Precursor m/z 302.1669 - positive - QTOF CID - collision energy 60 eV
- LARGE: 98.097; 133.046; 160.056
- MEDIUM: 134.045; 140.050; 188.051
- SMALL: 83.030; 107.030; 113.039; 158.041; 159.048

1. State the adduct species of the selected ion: [M+H]+
2. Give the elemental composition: C17H20FN3O
3. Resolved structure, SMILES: NCC1CCN(C(=O)c2c[nH]cc2-c2ccc(F)cc2)CC1
